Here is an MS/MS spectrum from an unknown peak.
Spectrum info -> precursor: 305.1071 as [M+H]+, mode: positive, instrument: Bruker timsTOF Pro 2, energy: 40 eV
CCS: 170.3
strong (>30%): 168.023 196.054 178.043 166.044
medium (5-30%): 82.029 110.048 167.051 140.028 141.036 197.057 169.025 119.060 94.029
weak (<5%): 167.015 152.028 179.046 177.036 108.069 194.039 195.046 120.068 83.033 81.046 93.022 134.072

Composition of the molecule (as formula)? C14H16N4O2S
Detected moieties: thioether, furan
Predicted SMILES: CCc1nocc1CSc1nnc(-c2ccco2)n1CC
